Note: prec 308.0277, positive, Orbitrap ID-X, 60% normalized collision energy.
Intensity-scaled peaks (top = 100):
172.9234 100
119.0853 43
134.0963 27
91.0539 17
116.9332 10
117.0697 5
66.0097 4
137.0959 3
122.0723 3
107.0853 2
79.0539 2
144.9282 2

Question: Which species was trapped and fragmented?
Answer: [M+H]+
Question: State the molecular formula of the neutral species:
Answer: C14H14BrNO2
Question: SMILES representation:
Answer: Cc1cc(C)c(NC(=O)c2ccc(Br)o2)c(C)c1
Question: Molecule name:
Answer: 5-bromo-N-mesityl-2-furamide
